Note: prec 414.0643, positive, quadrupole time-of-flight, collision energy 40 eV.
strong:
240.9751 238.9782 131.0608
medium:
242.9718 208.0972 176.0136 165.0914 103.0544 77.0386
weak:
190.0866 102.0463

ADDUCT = [M+H]+
NEUTRAL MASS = 413.0559
PRECURSOR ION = C18H14Cl2N7O+
FRAGMENTS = 238.9782 C10H5Cl2N2O+, 77.0386 C6H5+
DIAGNOSTIC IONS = 77.0386 = phenyl
FORMULA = C18H13Cl2N7O
RDBE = 15
GROUPS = amide, benzene ring, pyrazole, aryl chloride
SMILES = O=C(NC(c1ccccc1)c1nn[nH]n1)c1ccn(-c2ccc(Cl)cc2Cl)n1
